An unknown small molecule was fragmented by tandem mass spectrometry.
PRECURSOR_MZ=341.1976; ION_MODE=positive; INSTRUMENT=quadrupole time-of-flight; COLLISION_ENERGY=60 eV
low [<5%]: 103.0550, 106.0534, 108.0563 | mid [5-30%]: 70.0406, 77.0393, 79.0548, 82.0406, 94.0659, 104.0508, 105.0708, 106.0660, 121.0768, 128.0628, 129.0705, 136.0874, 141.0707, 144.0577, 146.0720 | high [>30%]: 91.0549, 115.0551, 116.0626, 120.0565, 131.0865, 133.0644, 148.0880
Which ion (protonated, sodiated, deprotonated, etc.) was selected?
[M+H]+
Exact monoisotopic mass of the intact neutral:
340.1899
Any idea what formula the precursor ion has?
C19H25N4O2+
m/z 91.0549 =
C7H7+
Product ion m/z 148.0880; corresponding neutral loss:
C11H15NO2
Predicted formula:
C19H24N4O2
Equivalents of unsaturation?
10
Functional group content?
amide; alcohol; benzene ring
Structure, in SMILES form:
Cc1ccc(C=CCC(=O)NCC2CC(c3nnc[nH]3)CC2O)cc1
Known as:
N-{[(1S,2S,4R)-2-hydroxy-4-(4H-1,2,4-triazol-3-yl)cyclopentyl]methyl}-4-(4-methylphenyl)but-3-enamide
